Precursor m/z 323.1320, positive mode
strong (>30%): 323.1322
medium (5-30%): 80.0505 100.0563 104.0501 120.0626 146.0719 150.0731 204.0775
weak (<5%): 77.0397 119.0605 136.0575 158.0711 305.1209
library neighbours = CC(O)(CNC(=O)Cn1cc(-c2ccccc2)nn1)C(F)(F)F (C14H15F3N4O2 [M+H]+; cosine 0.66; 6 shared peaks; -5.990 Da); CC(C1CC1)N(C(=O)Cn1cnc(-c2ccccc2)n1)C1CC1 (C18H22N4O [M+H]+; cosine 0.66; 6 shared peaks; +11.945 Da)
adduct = [M+H]+
candidate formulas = C10H22N6O2S2 (+0.5 ppm), C15H16F2N4O2 (+1.8 ppm), C12H20F2N4O2S (-8.6 ppm); 50 CHNOPSFCl formulas within 10 ppm
formula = C15H16F2N4O2
fragments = 150.0731 C6H10F2NO+; 136.0575 C5H8F2NO+; 120.0626 C5H8F2N+; 104.0501 C4H7FNO+; 100.0563 C5H7FN+
groups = amide; alcohol; benzene ring; pyrrolidine
smiles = O=C(Cn1cnc(-c2ccccc2)n1)N1CC(F)(F)CC1CO
instrument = Bruker timsTOF Pro 2
collision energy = 20/40/60 eV combined
ccs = 176.8
